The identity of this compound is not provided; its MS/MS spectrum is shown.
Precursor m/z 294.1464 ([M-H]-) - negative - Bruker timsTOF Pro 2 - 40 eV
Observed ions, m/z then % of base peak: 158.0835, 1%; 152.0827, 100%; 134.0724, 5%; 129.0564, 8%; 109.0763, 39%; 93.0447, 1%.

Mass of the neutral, [M-H]- basis: 294.1464 + 1.0073 = 295.1537 Da
Of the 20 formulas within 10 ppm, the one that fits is C14H21N3O4 (+1.6 ppm, RDBE 6).
Peak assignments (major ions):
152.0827 C7H10N3O-, loss of C7H10O3
134.0724 C7H8N3-, loss of C7H12O4
129.0564 C6H9O3-, loss of C8H11N3O
109.0763 C6H9N2-, loss of C8H11NO4
Observed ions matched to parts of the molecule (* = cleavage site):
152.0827 *NC(=O)c1cc(C(C)C)[nH]n1
129.0564 *C1(C(=O)O)CCOCC1
109.0763 *c1cc(C(C)C)[nH]n1
It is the C14H21N3O4 compound drawn as CC(C)c1cc(C(=O)NCC2(C(=O)O)CCOCC2)n[nH]1.
